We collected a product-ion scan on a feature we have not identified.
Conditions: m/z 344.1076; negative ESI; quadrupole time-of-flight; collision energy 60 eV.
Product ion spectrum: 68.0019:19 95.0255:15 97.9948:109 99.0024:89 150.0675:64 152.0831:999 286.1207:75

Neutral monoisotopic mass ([M-H]-): 344.1076 + 1.0073 = 345.1149 Da
Formula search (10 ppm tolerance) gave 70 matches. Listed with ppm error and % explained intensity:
C17H19N3O3S +0.5 ppm, 100%
C12H22F2NO6P -1.2 ppm, 100%
C10H19N9OS2 -1.5 ppm, 100%
C15H21FNO5P +2.1 ppm, 100%
C14H20FN3O4S -2.8 ppm, 100%
C17H19N3O3S and C10H19N9OS2 explain the fragments about equally well. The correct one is C17H19N3O3S (+0.5 ppm, RDBE 10).
Which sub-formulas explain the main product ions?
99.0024 C3H3N2S-, loss of C14H15NO3
97.9948 C3H2N2S-, loss of C14H16NO3
Candidate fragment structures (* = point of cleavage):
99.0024 *Nc1nccs1
97.9948 *Nc1nccs1
Everything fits O=C(Nc1nccs1)C1CCN(C(=O)C2CC2c2ccco2)CC1, a C17H19N3O3S molecule.
